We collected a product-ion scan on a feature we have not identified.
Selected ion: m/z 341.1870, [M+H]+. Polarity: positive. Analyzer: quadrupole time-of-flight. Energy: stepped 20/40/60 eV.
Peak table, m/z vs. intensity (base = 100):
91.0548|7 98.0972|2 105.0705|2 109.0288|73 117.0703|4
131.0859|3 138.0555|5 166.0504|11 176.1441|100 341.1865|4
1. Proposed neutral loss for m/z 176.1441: C8H7NO3
2. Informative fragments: 91.0548 = benzyl/tropylium
3. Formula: C20H24N2O3
4. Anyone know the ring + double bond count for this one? 10
5. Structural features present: amide; benzene ring; furan
6. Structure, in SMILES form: Cc1occc1C(=O)NCC(=O)N1CCCC(c2ccccc2)CC1
